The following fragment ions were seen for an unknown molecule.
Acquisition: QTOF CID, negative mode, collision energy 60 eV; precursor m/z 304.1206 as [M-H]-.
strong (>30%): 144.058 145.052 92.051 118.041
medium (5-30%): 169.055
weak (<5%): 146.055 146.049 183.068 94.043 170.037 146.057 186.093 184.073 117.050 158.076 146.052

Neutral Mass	305.1277
Precursor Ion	C17H14N5O-
Fragments	145.052 C7H5N4-, 144.058 C8H6N3-, 92.051 C6H6N-
Formula	C17H15N5O
Rdbe	13
Groups	lactam, aniline nitrogen, benzene ring, pyridine
Smiles	O=C1CC(Nc2ccc3nccnc3n2)CN1c1ccccc1
